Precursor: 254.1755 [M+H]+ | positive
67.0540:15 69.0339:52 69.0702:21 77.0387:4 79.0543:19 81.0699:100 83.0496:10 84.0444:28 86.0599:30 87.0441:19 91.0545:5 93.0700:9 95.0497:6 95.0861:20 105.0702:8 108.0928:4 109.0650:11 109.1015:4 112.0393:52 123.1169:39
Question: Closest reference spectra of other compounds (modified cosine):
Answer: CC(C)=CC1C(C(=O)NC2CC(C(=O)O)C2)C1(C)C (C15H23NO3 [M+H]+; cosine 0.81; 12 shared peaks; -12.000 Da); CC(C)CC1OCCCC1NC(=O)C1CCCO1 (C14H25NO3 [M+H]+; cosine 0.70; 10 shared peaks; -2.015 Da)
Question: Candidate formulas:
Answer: C14H23NO3 (+1.7 ppm), C8H24N5O2P (+5.8 ppm), C7H20FN7O2 (+7.8 ppm), C12H20FN5 (-8.1 ppm); 8 CHNOPSFCl formulas within 10 ppm
Question: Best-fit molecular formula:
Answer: C14H23NO3
Question: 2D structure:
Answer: CC(C)=CC1C(C(=O)NCCCC(=O)O)C1(C)C
Question: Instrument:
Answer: Bruker timsTOF Pro 2
Question: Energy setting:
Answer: 40 eV
Question: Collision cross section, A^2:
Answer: 158.7
